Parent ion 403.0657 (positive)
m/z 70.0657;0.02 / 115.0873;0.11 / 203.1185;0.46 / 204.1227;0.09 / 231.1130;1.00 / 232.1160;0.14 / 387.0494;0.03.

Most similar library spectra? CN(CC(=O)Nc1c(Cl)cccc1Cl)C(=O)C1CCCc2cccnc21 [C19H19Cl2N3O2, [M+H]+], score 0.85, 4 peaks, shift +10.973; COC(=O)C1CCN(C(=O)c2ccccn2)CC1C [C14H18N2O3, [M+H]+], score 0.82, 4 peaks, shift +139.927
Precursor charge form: [M+H]+
Exact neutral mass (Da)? 402.0579
Empirical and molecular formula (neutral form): C19H19BrN2O3
Annotation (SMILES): O=C1NCCCC1NC(=O)C(Oc1ccc(Br)cc1)c1ccccc1
Which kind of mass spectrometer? Bruker timsTOF Pro 2
Collision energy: 20 eV
Collision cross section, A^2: 192.9
